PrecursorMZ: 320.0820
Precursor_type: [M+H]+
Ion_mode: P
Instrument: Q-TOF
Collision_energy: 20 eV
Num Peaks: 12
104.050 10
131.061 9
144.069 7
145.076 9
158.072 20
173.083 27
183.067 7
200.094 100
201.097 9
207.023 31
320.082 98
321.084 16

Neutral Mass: 319.0739
Formula: C13H13N5O3S
Rdbe: 10
Smiles: CCc1nc(NS(=O)(=O)c2cnn(-c3ccccc3)c2)no1
Name: N-(5-ethyl-1,2,4-oxadiazol-3-yl)-1-phenyl-1H-pyrazole-4-sulfonamide
